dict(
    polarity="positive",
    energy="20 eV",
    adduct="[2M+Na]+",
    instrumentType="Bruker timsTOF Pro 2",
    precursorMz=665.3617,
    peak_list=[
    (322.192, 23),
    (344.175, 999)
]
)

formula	C17H24FN3O2
